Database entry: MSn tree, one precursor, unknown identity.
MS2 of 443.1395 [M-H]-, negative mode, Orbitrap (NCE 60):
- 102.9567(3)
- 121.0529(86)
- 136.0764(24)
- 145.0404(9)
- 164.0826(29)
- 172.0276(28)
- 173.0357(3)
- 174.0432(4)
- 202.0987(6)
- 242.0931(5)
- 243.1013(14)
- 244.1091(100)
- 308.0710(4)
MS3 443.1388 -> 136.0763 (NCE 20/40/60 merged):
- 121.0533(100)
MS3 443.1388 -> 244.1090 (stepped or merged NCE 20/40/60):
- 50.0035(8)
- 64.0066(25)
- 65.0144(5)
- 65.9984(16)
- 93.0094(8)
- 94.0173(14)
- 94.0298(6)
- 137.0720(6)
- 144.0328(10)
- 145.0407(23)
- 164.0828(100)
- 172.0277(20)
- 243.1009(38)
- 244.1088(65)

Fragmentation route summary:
C21H23N4O5S- -(C13H13N3O4S)-> C8H10NO-
C21H23N4O5S- -(C8H9NO3S)-> C13H14N3O2-
Molecular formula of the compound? C21H24N4O5S. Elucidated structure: COc1ccc(NS(=O)(=O)c2cc(-c3[nH]ncc3C(=O)N3CCCC3)oc2C)c(C)c1. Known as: N-(4-METHOXY-2-METHYLPHENYL)-2-METHYL-5-[4-(PYRROLIDINE-1-CARBONYL)-1H-PYRAZOL-5-YL]FURAN-3-SULFONAMIDE.
